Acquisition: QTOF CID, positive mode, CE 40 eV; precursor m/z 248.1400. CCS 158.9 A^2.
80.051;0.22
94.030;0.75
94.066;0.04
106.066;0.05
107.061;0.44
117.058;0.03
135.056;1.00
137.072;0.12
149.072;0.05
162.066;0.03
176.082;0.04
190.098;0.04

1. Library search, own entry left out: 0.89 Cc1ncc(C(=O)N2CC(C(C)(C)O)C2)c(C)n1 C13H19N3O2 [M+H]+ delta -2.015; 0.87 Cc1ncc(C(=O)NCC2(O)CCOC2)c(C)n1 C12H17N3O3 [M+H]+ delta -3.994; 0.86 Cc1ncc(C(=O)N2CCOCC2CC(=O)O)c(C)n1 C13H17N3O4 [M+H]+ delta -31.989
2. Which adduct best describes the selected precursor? [M+H]+
3. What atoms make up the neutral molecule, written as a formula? C13H17N3O2
4. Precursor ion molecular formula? C13H18N3O2+
5. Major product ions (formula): 190.098 C10H12N3O+; 137.072 C7H9N2O+; 135.056 C7H7N2O+; 107.061 C6H7N2+; 106.066 C7H8N+; 94.066 C6H8N+; 94.030 C5H4NO+; 80.051 C5H6N+
6. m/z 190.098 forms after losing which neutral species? C3H6O
7. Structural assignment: Cc1ncc(C(=O)N(C2CC2)C2COC2)c(C)n1
